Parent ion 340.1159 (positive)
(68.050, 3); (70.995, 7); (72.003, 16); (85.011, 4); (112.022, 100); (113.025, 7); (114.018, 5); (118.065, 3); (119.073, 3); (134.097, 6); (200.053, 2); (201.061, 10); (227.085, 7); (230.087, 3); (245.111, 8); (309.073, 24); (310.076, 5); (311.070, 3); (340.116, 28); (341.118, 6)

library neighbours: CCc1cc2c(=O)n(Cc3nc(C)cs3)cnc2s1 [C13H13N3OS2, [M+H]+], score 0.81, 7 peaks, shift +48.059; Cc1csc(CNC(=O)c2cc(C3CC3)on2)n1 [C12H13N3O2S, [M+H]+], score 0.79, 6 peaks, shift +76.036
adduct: [M+H]+
formula: C15H21N3O2S2
smiles: Cc1csc(CN(C)S(=O)(=O)c2ccc(C)c(N(C)C)c2)n1
name: 3-(dimethylamino)-N,4-dimethyl-N-[(4-methyl-1,3-thiazol-2-yl)methyl]benzene-1-sulfonamide
instrument: Bruker timsTOF Pro 2
collision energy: stepped 20/40/60 eV
ccs: 181.3
